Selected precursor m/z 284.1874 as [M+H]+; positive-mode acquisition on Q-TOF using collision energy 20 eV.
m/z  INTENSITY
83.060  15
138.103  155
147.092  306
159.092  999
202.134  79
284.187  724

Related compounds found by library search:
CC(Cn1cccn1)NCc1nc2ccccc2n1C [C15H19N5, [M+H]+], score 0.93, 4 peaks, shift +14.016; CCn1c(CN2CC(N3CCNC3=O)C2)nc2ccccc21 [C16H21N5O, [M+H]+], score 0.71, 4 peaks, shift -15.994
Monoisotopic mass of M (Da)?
283.1797
Proposed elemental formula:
C16H21N5
In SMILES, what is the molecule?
CCn1c(CNCCn2cc(C)cn2)nc2ccccc21
